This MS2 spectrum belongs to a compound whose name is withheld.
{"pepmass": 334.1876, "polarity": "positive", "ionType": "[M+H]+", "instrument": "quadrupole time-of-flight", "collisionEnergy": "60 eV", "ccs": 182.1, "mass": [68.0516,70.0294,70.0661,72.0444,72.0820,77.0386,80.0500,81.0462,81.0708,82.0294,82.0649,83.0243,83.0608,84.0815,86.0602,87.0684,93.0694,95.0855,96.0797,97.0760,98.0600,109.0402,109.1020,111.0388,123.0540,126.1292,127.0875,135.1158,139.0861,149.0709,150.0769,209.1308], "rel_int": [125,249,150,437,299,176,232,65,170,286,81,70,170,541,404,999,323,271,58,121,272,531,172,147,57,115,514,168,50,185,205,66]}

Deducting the [M+H]+ adduct from the precursor gives 334.1876 - 1.0073 = 333.1803 Da.
Mass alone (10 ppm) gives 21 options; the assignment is C16H23N5O3, error +0.7 ppm, RDBE 8.
What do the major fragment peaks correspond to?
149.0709 C8H9N2O+, loss of C8H15N3O2
127.0875 C6H11N2O+, loss of C10H13N3O2
109.0402 C5H5N2O+, loss of C11H19N3O2
98.0600 C5H8NO+, loss of C11H16N4O2
84.0815 C5H10N+, loss of C11H14N4O3
82.0294 C4H4NO+, loss of C12H20N4O2
80.0500 C5H6N+, loss of C11H18N4O3
72.0820 C4H10N+, loss of C12H14N4O3
70.0294 C3H4NO+, loss of C13H20N4O2
Fragment-to-structure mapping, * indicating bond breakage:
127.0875 *c1cc(CN(C)C)on1
109.0402 *c1nc(C2CC2)no1
98.0600 *C(=O)NC(*)C(C)C
82.0294 *Cc1cc(*)no1
The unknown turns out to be N-[1-(3-cyclopropyl-1,2,4-oxadiazol-5-yl)-2-methylpropyl]-5-[(dimethylamino)methyl]-1,2-oxazole-3-carboxamide; its formula is C16H23N5O3 and its SMILES is CC(C)C(NC(=O)c1cc(CN(C)C)on1)c1nc(C2CC2)no1.
